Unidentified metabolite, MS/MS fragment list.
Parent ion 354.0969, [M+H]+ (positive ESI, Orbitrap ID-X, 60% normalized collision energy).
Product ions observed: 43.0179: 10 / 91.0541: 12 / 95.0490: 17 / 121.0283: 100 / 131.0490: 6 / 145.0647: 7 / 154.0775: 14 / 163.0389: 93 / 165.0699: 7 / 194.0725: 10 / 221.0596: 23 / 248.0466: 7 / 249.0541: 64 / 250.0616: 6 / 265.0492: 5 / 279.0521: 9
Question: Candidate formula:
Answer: C19H15NO6
Question: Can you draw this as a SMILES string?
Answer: c1cc(C(CC(C)=O)c2c(O)c3ccccc3oc2=O)ccc1[N+](=O)[O-]
Question: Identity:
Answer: Acenocoumarol
